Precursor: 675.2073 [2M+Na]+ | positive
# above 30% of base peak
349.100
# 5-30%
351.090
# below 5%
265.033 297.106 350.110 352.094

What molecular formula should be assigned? C15H19FN2O3S
Which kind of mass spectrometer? Bruker timsTOF Pro 2
Which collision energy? 60 eV
Collision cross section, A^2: 252.2
